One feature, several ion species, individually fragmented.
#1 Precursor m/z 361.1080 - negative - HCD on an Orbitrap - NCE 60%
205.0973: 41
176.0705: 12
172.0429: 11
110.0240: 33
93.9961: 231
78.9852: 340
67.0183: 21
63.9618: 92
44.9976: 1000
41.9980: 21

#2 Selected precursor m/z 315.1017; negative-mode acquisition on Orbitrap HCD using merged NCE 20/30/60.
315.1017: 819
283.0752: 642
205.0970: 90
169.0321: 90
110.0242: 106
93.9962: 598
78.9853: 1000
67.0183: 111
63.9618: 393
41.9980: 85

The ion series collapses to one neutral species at 316.1098 from 361.1080 as [M+HCOO]-, 316.1090 from 315.1017 as [M-H]-.
{"formula": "C13H20N2O5S", "fragments": "from the [M-H]- precursor, 283.0752 C12H15N2O4S-, 93.9962 CH4NO2S-, 78.9853 CH3O2S-, 67.0183 C4H3O-, 63.9618 O2S-", "smiles": "COC1(CNC(=O)c2ccoc2)CCN(S(C)(=O)=O)CC1"}
